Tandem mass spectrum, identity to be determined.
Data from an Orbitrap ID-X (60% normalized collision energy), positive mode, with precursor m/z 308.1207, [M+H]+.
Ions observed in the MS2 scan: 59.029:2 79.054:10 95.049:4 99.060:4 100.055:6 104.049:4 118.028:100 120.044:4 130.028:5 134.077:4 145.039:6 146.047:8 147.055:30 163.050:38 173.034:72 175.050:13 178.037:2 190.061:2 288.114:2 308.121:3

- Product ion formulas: 175.050 C9H7N2O2+; 173.034 C9H5N2O2+; 147.055 C8H7N2O+
- Loss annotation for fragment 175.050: C6H9F2N
- Top-ranked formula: C15H15F2N3O2
- Annotation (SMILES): O=C(c1ccc2c(=O)[nH]cnc2c1)N1CCC(C(F)F)CC1
